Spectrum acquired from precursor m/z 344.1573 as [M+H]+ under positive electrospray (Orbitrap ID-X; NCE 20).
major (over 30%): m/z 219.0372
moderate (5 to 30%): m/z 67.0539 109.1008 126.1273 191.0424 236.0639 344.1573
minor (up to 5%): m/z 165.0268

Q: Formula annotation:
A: C16H20F3N3O2
Q: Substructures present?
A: amide, trifluoromethyl
Q: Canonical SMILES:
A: CC(C(=O)NCCC1=CCCCC1)n1nc(C(F)(F)F)ccc1=O
